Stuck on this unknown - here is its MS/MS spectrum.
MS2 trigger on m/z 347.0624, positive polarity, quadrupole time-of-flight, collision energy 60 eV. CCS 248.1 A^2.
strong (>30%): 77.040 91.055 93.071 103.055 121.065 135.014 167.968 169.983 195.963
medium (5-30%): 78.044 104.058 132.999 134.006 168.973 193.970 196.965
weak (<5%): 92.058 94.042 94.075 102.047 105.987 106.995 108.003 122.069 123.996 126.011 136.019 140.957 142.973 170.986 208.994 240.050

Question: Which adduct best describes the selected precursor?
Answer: [M+H]+
Question: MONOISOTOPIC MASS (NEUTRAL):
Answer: 346.0543
Question: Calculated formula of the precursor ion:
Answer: C17H16ClN2O2S+
Question: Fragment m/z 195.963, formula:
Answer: C8H3ClNOS+
Question: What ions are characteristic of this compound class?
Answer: 91.055 = benzyl/tropylium; 77.040 = phenyl
Question: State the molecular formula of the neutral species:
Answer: C17H15ClN2O2S
Question: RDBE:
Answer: 11
Question: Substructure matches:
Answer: amide; phenol; benzene ring; pyridine; thiophene; aryl chloride
Question: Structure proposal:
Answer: CC(c1cccc(O)c1)N(C)C(=O)c1sc2ncccc2c1Cl
